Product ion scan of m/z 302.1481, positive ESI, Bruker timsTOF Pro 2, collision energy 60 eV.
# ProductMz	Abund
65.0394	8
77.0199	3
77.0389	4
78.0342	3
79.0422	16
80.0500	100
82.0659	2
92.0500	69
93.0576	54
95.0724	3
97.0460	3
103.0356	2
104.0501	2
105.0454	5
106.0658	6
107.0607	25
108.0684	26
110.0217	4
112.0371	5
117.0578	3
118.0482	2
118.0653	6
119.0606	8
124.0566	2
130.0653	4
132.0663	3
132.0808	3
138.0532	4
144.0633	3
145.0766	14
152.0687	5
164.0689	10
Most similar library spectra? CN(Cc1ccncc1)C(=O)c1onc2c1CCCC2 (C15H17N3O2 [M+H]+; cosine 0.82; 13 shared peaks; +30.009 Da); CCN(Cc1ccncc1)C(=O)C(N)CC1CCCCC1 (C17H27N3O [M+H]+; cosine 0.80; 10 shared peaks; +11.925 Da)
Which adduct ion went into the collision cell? [M+H]+
Neutral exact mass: 301.1402
Anyone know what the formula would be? C14H18F3N3O
For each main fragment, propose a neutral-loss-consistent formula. 108.0684 C6H8N2+; 107.0607 C6H7N2+; 93.0576 C6H7N+; 92.0500 C6H6N+; 80.0500 C5H6N+
Annotation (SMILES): CC(=O)NC1CCC(C(F)(F)F)N(Cc2ccncc2)C1
